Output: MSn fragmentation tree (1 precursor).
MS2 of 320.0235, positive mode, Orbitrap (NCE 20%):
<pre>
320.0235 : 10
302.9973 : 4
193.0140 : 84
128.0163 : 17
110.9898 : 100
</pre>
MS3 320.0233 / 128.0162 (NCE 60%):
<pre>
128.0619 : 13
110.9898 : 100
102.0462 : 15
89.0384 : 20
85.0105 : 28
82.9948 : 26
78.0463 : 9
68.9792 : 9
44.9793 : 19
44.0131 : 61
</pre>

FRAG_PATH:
C15H14NOS3+, minus C10H8S2 gives C5H6NOS+
1. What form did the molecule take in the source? [M+H]+
2. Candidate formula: C15H13NOS3
3. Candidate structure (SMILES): O=C(NCCc1ccc(-c2cccs2)s1)c1cccs1
